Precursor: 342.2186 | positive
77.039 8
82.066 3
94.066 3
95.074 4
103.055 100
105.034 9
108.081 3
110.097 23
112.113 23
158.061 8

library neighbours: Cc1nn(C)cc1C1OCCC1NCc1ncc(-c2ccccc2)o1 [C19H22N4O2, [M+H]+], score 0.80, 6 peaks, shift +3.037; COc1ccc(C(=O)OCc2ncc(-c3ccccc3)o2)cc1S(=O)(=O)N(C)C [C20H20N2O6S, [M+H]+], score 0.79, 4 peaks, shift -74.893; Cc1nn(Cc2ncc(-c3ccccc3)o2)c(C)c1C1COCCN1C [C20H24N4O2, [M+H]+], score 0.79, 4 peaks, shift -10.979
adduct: [M+H]+
candidate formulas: C12H29ClFN7O (+2.1 ppm), C19H32ClNO2 (-2.4 ppm), C11H29FN7O2P (+2.6 ppm), C20H27N3O2 (+2.9 ppm); 28 CHNOPSFCl formulas within 10 ppm
formula: C20H27N3O2
groups: tertiary amine; benzene ring; piperidine; morpholine
smiles: c1ccc(-c2cnc(CN3CCC(CN4CCOCC4)CC3)o2)cc1
instrument: Bruker timsTOF Pro 2
collision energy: 60 eV
